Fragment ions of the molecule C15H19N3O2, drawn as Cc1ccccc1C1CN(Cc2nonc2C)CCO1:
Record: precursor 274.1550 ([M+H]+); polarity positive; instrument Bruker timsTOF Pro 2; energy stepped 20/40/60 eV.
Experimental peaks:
**30-100%** 130.067	131.074	144.082	146.097	177.116	190.124	217.134	274.156
